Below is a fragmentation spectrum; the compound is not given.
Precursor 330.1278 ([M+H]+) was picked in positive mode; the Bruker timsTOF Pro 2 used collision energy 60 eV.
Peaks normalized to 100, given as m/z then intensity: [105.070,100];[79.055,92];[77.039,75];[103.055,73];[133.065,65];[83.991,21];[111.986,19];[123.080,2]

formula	C17H19N3O2S
smiles	CCc1ccc(C(=O)N2CCN(C(=O)c3cncs3)CC2)cc1
